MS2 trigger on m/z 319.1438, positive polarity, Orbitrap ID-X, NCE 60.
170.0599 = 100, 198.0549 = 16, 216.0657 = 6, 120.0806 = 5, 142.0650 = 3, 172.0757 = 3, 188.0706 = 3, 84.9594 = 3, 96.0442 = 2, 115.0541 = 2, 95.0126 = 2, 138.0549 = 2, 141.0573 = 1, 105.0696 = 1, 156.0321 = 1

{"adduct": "[M+H]+", "neutral_mass": "318.1368", "candidate_formulas": "C12H19F5N2O2 (-0.5 ppm), C20H18N2O2 (-1.0 ppm), C12H20ClFN6O (-1.9 ppm), C14H23ClF4O (-2.6 ppm); 22 CHNOPSFCl formulas within 5 ppm", "formula": "C20H18N2O2", "smiles": "Cc1ccc(NC(=O)c2cccc(Oc3ccccn3)c2)cc1C"}
